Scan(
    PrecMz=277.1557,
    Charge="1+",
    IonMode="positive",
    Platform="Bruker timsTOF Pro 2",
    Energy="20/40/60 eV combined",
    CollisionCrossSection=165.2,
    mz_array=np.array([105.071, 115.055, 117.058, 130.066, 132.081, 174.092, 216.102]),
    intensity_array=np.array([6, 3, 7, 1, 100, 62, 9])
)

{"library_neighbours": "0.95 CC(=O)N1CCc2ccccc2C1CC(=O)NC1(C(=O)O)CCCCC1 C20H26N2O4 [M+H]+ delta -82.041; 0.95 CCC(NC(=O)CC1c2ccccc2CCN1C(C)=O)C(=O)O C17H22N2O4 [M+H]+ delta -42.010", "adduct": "[M+H]+", "neutral_mass": "276.1474", "candidate_formulas": "C13H25O4P (-2.3 ppm), C15H20N2O3 (+3.7 ppm), C10H18F2N6O (-9.4 ppm); 14 CHNOPSFCl formulas within 10 ppm", "formula": "C15H20N2O3", "precursor_ion": "C15H21N2O3+", "fragments": "216.102 C13H14NO2+, 174.092 C11H12NO+, 132.081 C9H10N+, 117.058 C8H7N+, 115.055 C9H7+, 105.071 C8H9+", "smiles": "CC(=O)N1CCc2ccccc2C1CC(=O)NCCO"}
